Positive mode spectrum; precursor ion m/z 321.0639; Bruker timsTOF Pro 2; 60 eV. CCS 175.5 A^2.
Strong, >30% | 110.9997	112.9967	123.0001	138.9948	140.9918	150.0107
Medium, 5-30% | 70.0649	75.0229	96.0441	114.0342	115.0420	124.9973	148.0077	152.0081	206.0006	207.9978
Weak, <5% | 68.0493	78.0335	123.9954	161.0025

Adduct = [M+H]+
Formula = C15H13ClN2O4
Fragments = 206.0006 C10H5ClNO2+; 150.0107 C8H5ClN+; 115.0420 C8H5N+; 114.0342 C8H4N+; 110.9997 C6H4Cl+; 96.0441 C5H6NO+; 75.0229 C6H3+; 70.0649 C4H8N+
Groups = carboxylic acid, amide, benzene ring, pyrrolidine, aryl chloride
Smiles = O=C(O)C1CCN(C(=O)c2cc(-c3cccc(Cl)c3)on2)C1
